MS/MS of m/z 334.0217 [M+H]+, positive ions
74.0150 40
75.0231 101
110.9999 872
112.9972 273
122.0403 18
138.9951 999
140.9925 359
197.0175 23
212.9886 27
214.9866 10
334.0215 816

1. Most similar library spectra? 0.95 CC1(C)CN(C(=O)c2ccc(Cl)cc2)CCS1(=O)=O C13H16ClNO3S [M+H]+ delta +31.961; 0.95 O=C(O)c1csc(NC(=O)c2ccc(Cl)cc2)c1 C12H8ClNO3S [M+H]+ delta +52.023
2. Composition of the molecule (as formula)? C15H9ClFN3OS
3. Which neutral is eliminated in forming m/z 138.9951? C8H6FN3S
4. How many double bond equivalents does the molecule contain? 12
5. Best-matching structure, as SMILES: O=C(Nc1nc(-c2ccc(F)cc2)ns1)c1cccc(Cl)c1
6. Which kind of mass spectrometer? Bruker timsTOF Pro 2
7. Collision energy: stepped 20/40/60 eV
8. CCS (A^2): 174.8
